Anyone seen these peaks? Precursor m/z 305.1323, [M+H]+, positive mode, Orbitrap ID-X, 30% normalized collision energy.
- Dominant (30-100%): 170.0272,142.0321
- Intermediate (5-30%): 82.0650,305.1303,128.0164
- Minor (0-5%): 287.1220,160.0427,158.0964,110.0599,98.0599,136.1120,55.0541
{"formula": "C16H20N2O2S", "smiles": "CCc1cccc(C)c1NC(=O)CSc1nc(C)c(C)o1"}
